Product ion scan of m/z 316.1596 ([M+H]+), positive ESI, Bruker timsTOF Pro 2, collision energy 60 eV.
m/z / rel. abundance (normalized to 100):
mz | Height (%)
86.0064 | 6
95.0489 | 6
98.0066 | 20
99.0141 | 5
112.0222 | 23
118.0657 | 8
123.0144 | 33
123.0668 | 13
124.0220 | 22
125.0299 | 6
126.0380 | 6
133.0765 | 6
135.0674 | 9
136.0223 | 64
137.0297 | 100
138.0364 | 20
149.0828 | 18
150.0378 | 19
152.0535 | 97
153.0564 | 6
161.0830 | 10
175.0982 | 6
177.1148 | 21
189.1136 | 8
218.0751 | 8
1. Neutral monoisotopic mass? 315.1518
2. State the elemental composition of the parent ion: C16H22N5S+
3. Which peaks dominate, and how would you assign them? 177.1148 C9H13N4+; 152.0535 C8H10NS+; 137.0297 C7H7NS+; 136.0223 C7H6NS+; 124.0220 C6H6NS+; 123.0144 C6H5NS+; 112.0222 C5H6NS+; 98.0066 C4H4NS+
4. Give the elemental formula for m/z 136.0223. C7H6NS+
5. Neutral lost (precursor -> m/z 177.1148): C7H9NS
6. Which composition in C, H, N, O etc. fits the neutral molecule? C16H21N5S
7. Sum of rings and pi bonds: 9
8. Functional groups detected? aniline nitrogen; piperidine; thiazole; pyrimidine
9. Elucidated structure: c1nc(NCC2CC2)cc(N2CCCC(c3nccs3)C2)n1
10. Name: N-(cyclopropylmethyl)-6-[3-(1,3-thiazol-2-yl)piperidin-1-yl]pyrimidin-4-amine
